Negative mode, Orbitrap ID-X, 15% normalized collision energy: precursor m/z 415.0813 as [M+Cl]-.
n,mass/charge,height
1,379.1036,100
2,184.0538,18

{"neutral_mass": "380.1119", "formula": "C17H18F2N4O2S", "smiles": "O=C(Nc1nnc(C2CCOCC2)s1)NC1CC1c1c(F)cccc1F"}
